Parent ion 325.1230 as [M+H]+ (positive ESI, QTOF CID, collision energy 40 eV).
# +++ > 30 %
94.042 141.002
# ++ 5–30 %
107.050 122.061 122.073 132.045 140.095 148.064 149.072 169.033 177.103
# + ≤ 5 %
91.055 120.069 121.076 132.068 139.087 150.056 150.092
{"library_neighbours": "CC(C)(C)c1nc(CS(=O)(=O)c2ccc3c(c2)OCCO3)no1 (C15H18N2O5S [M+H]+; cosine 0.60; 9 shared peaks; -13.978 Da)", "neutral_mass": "324.1144", "candidate_formulas": "C17H22Cl2N2 (-0.9 ppm), C15H17F5O2 (+2.6 ppm), C15H20N2O4S (+4.2 ppm), C14H23Cl2FN2O (-4.4 ppm), C15H21ClN4S (-5.6 ppm); 58 CHNOPSFCl formulas within 10 ppm", "formula": "C15H20N2O4S", "fragments": "141.002 C6H5O2S+, 122.073 C8H10O+, 94.042 C6H6O+", "name": "5-tert-butyl-3-[(4-ethoxybenzenesulfonyl)methyl]-1,2,4-oxadiazole", "smiles": "n1oc(C(C)(C)C)nc1CS(=O)(=O)c1ccc(OCC)cc1"}
